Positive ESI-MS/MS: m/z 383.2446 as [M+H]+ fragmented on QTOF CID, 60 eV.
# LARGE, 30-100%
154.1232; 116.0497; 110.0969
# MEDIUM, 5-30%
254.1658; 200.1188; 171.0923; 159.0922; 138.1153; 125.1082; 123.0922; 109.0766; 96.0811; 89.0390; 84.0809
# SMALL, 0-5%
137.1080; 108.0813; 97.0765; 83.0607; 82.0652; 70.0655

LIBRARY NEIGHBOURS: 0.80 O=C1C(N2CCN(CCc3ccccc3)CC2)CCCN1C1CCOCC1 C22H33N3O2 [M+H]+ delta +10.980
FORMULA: C22H30N4O2
FRAGMENTS: 154.1232 C9H16NO+, 116.0497 C8H6N+, 110.0969 C7H12N+
SMILES: N#Cc1ccc(CN2CCN(C3CCCN(C4CCOCC4)C3=O)CC2)cc1
NAME: 4-({4-[1-(oxan-4-yl)-2-oxopiperidin-3-yl]piperazin-1-yl}methyl)benzonitrile
